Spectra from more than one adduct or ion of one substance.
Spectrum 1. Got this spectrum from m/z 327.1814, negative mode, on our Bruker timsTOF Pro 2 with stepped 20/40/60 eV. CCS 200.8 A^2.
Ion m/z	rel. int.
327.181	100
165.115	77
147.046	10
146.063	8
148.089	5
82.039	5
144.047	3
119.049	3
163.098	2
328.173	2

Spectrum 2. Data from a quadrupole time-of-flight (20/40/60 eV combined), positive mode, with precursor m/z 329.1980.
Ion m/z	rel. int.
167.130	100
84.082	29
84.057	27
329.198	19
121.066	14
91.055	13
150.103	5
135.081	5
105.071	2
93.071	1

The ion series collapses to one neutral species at 328.1887 from 327.1814 as [M-H]-, 328.1907 from 329.1980 as [M+H]+.
Q: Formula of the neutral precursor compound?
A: C18H24N4O2
Q: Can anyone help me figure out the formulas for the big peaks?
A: from the [M+H]+ precursor, 167.130 C8H15N4+, 121.066 C8H9O+, 91.055 C7H7+, 84.082 C5H10N+, 84.057 C3H6N3+
Q: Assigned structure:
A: COc1ccccc1CCC(=O)N1CCCCC1c1n[nH]c(C)n1
